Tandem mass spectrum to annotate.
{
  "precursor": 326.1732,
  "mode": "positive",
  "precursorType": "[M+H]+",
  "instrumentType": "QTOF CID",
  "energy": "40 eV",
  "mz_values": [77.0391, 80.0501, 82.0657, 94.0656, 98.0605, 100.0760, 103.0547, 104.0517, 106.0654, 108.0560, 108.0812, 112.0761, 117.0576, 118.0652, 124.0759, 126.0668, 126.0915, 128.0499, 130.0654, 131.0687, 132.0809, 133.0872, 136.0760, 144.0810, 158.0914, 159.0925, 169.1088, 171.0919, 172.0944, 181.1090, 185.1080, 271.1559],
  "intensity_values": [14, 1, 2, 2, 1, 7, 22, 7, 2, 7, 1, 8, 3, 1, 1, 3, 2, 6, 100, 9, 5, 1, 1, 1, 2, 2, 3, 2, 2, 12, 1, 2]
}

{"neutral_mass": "325.1651", "precursor_ion": "C16H20N7O+", "fragments": "181.1090 C8H13N4O+, 112.0761 C6H10NO+, 108.0560 C5H6N3+, 100.0760 C5H10NO+, 77.0391 C6H5+", "diagnostic_ions": "100.0760 = methylene-morpholinium, 77.0391 = phenyl", "formula": "C16H19N7O", "rdbe": "11", "groups": "tertiary amine; benzene ring; morpholine", "smiles": "c1ccc(-n2cc(CN3CCOC(Cn4cncn4)C3)nn2)cc1"}
